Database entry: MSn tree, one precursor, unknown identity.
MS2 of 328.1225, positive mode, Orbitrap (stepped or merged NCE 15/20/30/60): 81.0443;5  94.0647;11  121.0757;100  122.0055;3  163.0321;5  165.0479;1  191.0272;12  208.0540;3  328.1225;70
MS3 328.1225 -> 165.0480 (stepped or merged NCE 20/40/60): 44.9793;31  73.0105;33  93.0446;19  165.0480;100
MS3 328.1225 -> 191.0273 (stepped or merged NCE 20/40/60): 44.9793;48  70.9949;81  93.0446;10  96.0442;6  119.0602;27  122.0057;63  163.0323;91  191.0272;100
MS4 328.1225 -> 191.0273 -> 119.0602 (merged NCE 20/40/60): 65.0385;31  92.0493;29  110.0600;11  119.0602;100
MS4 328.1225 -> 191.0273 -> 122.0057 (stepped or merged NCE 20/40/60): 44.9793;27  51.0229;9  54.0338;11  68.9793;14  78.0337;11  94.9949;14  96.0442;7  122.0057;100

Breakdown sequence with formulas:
C16H18N5OS+ -(C8H9N3O)-> C8H9N2S+
C16H18N5OS+ -(C7H11N3)-> C9H7N2OS+ -(C2OS)-> C7H7N2+
Question: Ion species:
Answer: [M+H]+
Question: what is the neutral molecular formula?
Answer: C16H17N5OS
Question: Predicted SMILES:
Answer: n1c(-n2cccc2)sc(C(=O)NC2CCn3nccc3C2)c1C
